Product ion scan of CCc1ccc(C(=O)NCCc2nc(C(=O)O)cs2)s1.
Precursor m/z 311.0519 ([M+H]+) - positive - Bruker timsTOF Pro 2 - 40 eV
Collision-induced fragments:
<pre>
(96.0038,30) <C5H4S+>
(111.0273,41) <C6H7S+>
(123.9985,71) <C6H4OS+>
(138.0017,529) <C6H4NOS+>
(139.0219,1000) <C7H7OS+>
(156.0123,70) <C6H6NO2S+>
(156.0487,25) <C7H10NOS+>
(181.0071,28) <C7H5N2O2S+>
</pre>
